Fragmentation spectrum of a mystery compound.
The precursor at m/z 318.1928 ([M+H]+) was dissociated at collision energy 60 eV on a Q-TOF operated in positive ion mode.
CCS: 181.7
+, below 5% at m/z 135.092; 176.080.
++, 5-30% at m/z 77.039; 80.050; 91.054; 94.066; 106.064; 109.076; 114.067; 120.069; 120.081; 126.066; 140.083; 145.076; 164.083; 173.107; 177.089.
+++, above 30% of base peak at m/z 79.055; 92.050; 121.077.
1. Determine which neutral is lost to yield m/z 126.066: C11H16N2O
2. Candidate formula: C16H23N5O2
3. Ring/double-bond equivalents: 8
4. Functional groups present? alcohol; aniline nitrogen; pyridine
5. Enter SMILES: C1(CNc2cccc(C)n2)CC(c2nn(C)c(=O)n2C)CC1O
